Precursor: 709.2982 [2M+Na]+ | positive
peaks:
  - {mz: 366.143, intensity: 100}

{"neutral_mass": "343.1532", "formula": "C18H21N3O4", "instrument": "Bruker timsTOF Pro 2", "collision_energy": "stepped 20/40/60 eV", "ccs": "246.1"}
